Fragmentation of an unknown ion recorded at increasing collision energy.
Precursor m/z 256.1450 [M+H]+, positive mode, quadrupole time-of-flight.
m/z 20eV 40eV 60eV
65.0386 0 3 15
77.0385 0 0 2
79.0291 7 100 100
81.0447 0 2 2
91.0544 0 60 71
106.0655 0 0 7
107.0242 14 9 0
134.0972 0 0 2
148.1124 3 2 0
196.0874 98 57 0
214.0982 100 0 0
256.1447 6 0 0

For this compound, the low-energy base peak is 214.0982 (C12H12N3O+) and the high-energy base peak is 79.0291 (C4H3N2+).
Question: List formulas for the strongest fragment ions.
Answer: 214.0982 C12H12N3O+; 196.0874 C12H10N3+; 107.0242 C5H3N2O+; 91.0544 C7H7+; 79.0291 C4H3N2+
Question: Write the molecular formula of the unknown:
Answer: C15H17N3O
Question: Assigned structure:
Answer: Cc1ccccc1N(C(=O)c1cnccn1)C(C)C
